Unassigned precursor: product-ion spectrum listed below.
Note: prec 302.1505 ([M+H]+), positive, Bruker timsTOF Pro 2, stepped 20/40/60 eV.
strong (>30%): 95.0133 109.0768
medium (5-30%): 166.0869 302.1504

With [M+H]+ as the ion type, we get M = 302.1505 - 1.0073 = 301.1432.
Candidate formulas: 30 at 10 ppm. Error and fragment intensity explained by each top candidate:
C9H19N9OS -0.3 ppm, 100%
C13H20FN3O4 -1.9 ppm, 100%
C16H19N3O3 +1.9 ppm, 100%
Tied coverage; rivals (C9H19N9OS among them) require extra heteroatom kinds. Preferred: C16H19N3O3, +1.9 ppm, RDBE 9.
So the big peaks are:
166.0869 C9H12NO2+, loss of C7H8N2O
109.0768 C6H9N2+, loss of C10H11NO3
95.0133 C5H3O2+, loss of C11H17N3O
Annotation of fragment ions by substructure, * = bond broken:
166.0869 *C(NC(=O)c1ccco1)C(C)C
109.0768 *Nc1ccnc(C)c1
95.0133 *C(=O)c1ccco1
Solution: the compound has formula C16H19N3O3 and SMILES Cc1cc(NC(=O)C(NC(=O)c2ccco2)C(C)C)ccn1.
